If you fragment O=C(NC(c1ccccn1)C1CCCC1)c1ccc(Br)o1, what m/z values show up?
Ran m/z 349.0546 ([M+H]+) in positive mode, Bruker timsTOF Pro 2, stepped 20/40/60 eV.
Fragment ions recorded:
strong (>30%): 160.113 349.055
medium (5-30%): 93.058 94.065 106.066 117.058 118.065 132.081
weak (<5%): 130.066 131.073 144.081 145.089 172.924
CCS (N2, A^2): 174.0
